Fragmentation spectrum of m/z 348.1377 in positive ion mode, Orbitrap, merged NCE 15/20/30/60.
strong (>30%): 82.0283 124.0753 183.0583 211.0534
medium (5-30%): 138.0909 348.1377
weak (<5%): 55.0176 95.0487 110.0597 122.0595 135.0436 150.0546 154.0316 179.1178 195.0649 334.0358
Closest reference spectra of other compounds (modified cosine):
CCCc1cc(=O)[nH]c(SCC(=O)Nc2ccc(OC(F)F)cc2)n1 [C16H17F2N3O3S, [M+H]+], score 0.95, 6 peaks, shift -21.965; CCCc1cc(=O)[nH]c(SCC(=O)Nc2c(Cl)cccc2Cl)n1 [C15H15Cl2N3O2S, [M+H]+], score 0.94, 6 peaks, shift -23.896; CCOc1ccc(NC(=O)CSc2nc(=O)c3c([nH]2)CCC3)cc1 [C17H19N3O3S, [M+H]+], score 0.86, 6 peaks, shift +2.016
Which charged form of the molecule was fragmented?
[M+H]+
Neutral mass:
347.1304
Which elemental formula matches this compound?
C17H21N3O3S
What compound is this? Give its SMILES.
CCCc1cc(=O)nc(SCC(=O)Nc2ccc(OCC)cc2)[nH]1
